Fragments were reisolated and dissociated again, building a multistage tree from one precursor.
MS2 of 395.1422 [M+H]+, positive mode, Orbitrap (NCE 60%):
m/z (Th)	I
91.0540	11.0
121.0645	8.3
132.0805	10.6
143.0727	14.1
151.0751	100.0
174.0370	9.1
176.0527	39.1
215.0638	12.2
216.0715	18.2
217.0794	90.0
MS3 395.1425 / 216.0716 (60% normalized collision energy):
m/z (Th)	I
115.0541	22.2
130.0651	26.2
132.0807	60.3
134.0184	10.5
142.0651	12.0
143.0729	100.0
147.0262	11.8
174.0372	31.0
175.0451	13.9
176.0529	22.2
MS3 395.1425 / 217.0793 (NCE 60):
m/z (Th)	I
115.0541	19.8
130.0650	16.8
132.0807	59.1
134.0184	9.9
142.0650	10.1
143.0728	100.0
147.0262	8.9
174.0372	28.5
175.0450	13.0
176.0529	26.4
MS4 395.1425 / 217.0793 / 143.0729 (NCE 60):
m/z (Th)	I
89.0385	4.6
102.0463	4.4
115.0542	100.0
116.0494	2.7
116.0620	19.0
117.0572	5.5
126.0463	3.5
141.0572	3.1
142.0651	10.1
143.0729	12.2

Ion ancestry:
C22H23N2O3S+, minus C10H11O3 gives C12H12N2S+
C22H23N2O3S+, minus C10H10O3 gives C12H13N2S+, minus C2H4NS gives C10H9N+
1. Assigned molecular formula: C22H22N2O3S
2. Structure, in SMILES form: COc1cc(CC(=O)N2CCc3cc(-c4csc(C)n4)ccc32)cc(OC)c1
3. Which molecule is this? 2-(3,5-DIMETHOXYPHENYL)-1-[5-(2-METHYL-1,3-THIAZOL-4-YL)-2,3-DIHYDRO-1H-INDOL-1-YL]ETHAN-1-ONE
